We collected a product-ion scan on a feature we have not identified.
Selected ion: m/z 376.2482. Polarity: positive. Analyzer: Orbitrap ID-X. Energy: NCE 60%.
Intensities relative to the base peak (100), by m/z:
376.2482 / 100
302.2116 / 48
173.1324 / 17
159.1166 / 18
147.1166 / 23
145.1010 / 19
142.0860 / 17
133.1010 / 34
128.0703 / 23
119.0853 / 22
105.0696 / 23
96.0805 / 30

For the [M+H]+ case the neutral comes to 376.2482 - 1.0073 = 375.2409 Da.
How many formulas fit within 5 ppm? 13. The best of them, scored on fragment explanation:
C22H33NO4 -0.1 ppm, 100%
C15H33N7O2S -1.9 ppm, 80%
C16H34N5O3P +2.7 ppm, 80%
Top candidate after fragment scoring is C22H33NO4 at -0.1 ppm with RDBE 7.
Main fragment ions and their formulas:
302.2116 C19H28NO2+, loss of C3H6O2 (methyl acetate or propionic acid)
159.1166 C12H15+, loss of C10H19NO4
147.1166 C11H15+, loss of C11H19NO4
145.1010 C11H13+, loss of C11H21NO4
133.1010 C10H13+, loss of C12H21NO4
128.0703 C6H10NO2+, loss of C16H24O2
119.0853 C9H11+, loss of C13H23NO4
105.0696 C8H9+, loss of C14H25NO4
96.0805 C6H10N+, loss of C16H24O4
Which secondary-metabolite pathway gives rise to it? Alkaloids > Ornithine alkaloids > Stemona alkaloids
In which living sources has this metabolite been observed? Stemona tuberosa, Stemona sessilifolia, Stemona japonica and 3 more
Identified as CCC1C2CCCCN3C(C4CC(C)C(=O)O4)CC(C4C(C)C(=O)OC14)C23 (molecular formula C22H33NO4).
